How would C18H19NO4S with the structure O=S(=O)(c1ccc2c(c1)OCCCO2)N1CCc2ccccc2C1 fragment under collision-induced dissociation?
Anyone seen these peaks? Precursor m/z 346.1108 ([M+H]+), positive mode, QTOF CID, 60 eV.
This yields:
65.039[6] C5H5+
77.039[24] C6H5+
79.018[11] C5H3O+
79.054[3] C6H7+
91.054[16] C7H7+
93.034[7] C6H5O+
93.070[4] C7H9+
103.055[5] C8H7+
105.070[8] C8H9+
107.013[100] C6H3O2+
115.055[5] C9H7+
117.058[8] C8H7N+
121.029[5] C7H5O2+
130.066[8] C9H8N+
132.081[32] C9H10N+
149.061[10] C9H9O2+
